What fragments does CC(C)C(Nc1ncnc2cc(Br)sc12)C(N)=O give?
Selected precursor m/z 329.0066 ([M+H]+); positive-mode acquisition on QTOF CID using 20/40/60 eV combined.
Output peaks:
163.033:0.03 164.041:0.03 212.913:0.03[C6H2BrN2S+] 214.928:0.03[C6H4BrN2S+] 228.943:0.06 229.939:0.09[C6H5BrN3S+] 242.959:0.10 256.975:0.03 283.985:1.00[C10H11BrN3S+] 329.006:0.37[C11H14BrN4OS+]
CCS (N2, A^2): 167.5
